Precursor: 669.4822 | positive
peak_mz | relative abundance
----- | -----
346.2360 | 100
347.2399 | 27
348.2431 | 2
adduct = [2M+Na]+
formula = C19H33NO3
precursor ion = C38H66N2NaO6+
fragments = 346.2360 C19H33NNaO3+
instrument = Bruker timsTOF Pro 2
collision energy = 60 eV
ccs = 273.0
